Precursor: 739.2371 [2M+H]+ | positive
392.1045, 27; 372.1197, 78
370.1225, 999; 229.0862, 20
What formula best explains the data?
C19H19N3O3S
Identify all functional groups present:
phenol; thioether; benzene ring
SMILES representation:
C=CCn1c(SCc2cc(=O)oc3c(C)c(O)ccc23)nnc1C1CC1
Which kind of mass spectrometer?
Bruker timsTOF Pro 2
CE:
40 eV
CCS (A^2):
254.9
